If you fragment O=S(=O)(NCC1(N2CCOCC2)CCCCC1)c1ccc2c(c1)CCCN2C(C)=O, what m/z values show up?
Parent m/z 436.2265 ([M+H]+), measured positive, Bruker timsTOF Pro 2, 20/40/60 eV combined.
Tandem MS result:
m/e        Rel. Int.
=====================
174.0920   100
436.2279   96
88.0760    61
148.0763   46
238.0539   43
349.1584   15
190.0870   12
132.0810   9
70.0656    4
240.0522   4
95.0856    2
146.0607   2
